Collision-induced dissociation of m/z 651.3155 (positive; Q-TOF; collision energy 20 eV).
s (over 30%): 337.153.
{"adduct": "[2M+Na]+", "neutral_mass": "314.1630", "formula": "C18H22N2O3", "precursor_ion": "C36H44N4NaO6+"}
